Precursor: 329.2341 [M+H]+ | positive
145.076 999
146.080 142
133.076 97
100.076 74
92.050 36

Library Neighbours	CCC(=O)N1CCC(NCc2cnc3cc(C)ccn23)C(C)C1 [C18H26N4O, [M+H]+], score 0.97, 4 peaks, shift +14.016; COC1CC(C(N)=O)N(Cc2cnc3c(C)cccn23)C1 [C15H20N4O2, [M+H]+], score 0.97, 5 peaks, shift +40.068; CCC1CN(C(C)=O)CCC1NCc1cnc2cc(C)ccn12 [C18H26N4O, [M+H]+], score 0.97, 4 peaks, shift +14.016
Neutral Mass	328.2263
Formula	C19H28N4O
Groups	tertiary amine; pyridine; piperidine; morpholine; imidazole
Smiles	Cc1ccn2c(CN3CCCC(CN4CCOCC4)C3)cnc2c1
Instrument	Bruker timsTOF Pro 2
Collision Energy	20/40/60 eV combined
Ccs	180.3
